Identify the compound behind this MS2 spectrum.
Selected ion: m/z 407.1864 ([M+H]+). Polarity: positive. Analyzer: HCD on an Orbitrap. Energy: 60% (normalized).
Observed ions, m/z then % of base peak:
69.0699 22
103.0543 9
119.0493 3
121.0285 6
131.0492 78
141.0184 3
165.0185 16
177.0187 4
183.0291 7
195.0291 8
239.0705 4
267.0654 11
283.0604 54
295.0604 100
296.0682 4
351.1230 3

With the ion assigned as [M+H]+, the free molecule has mass 407.1864 - 1.0073 = 406.1791.
Exam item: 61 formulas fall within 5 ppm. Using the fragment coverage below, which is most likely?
C18H26N6O3S +1.0 ppm, 84%
C16H28FN4O5P +2.4 ppm, 78%
C25H26O5 +2.7 ppm, 100%
C14H30F3N4O2PS +3.0 ppm, 71%
Going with C25H26O5 here - most fragments fit it, +2.7 ppm off, RDBE 13.
Interpreting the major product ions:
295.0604 C17H11O5+, loss of C8H16
283.0604 C16H11O5+, loss of C9H16
267.0654 C16H11O4+, loss of C9H16O
177.0187 C9H5O4+, loss of C16H22O
69.0699 C5H9+, loss of C20H18O5; prenyl cation
Identity: isolupalbigenin, C25H26O5, structure CC(C)=CCc1cc(-c2coc3c(CC=C(C)C)c(O)cc(O)c3c2=O)ccc1O.
Chemotaxonomic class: Isoflavonoids / Isoflav-2-enes
In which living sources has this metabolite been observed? Lupinus luteus, Ulex parviflorus, Ulex airensis, Erythrina vogelii and others
